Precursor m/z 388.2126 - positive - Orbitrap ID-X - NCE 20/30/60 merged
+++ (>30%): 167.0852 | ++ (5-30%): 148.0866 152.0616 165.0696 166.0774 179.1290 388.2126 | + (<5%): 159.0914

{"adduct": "[M+H]+", "formula": "C23H25N5O", "smiles": "Cc1ccc(N2CC(N(C)C(=O)NC(c3ccccc3)c3ccccc3)C2)nn1"}
